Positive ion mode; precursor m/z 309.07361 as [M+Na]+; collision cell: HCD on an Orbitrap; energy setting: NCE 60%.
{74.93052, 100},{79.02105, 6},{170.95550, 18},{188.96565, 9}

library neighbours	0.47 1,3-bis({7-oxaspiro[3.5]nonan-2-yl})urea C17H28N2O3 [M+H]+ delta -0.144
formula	C16H14O5
